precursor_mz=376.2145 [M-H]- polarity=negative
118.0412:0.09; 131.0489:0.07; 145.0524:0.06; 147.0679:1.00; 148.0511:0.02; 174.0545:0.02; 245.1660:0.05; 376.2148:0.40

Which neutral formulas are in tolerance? C22H27N5O (+0.6 ppm), C17H27F4N5 (+4.0 ppm), C18H33ClFN3O2 (-7.3 ppm), C20H37Cl2NO (-9.1 ppm); 32 CHNOPSFCl formulas within 10 ppm. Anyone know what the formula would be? C22H27N5O. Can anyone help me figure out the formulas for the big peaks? 245.1660 C15H21N2O-; 147.0679 C7H7N4-; 145.0524 C7H5N4-; 118.0412 C6H4N3-. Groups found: amide; tertiary amine; benzene ring; pyridine; piperidine; imidazole. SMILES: CC(C(=O)NCc1nc2cccnc2[nH]1)N1CCC(Cc2ccccc2)CC1. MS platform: Bruker timsTOF Pro 2. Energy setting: 40 eV. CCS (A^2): 194.8.
